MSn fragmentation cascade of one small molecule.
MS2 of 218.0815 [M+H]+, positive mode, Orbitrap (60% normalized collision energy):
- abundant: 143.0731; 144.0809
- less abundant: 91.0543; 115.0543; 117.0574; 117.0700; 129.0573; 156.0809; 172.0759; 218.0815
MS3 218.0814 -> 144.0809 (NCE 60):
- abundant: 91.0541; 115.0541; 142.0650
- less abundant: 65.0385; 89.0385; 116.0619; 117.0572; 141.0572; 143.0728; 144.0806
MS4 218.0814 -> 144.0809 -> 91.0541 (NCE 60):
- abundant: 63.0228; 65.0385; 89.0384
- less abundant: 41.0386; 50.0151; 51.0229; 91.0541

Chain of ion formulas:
C12H12NO3+ -(C2H2O3)-> C10H10N+ -(C3H3N)-> C7H7+
Chemical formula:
C12H11NO3
Enter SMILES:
O=c1c(C(=O)O)c[nH]c2c(C)cc(C)cc12
